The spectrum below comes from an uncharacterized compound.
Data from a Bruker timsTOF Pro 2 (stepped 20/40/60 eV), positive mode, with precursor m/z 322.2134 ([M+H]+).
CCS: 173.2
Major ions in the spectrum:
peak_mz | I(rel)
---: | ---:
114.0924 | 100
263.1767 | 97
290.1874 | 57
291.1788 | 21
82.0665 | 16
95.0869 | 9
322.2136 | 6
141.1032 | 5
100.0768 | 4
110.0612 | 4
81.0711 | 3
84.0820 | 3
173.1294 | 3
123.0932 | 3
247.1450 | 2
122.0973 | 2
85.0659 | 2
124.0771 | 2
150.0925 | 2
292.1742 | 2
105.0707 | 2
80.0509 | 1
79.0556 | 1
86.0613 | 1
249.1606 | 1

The [M+H]+ assignment implies a neutral mass of 322.2134 - 1.0073 = 321.2061 Da.
With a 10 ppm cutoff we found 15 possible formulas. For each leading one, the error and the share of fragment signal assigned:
C10H27N9OS +0.6 ppm, 92%
C17H27N3O3 +2.7 ppm, 93%
C11H28N7O2P +6.0 ppm, 92%
C17H27N3O3 accounts for the largest share of fragment intensity and is selected (+2.7 ppm, RDBE 6).
Consistent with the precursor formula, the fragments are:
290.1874 C16H24N3O2+, loss of methanol (CH4O)
263.1767 C15H23N2O2+, loss of C2H5NO
141.1032 C7H13N2O+, loss of C10H15NO2
114.0924 C6H12NO+, loss of C11H16N2O2
110.0612 C6H8NO+, loss of C11H20N2O2
100.0768 C5H10NO+, loss of C12H18N2O2
95.0869 C7H11+, loss of C10H17N3O3
82.0665 C5H8N+, loss of C12H20N2O3
81.0711 C6H9+, loss of C11H19N3O3
Top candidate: 1-[2-(1-cyanocyclohexyl)acetyl]-2-(methoxymethyl)-N-methylpyrrolidine-2-carboxamide, C17H27N3O3, SMILES C1(COC)(C(=O)NC)CCCN1C(=O)CC1(C#N)CCCCC1
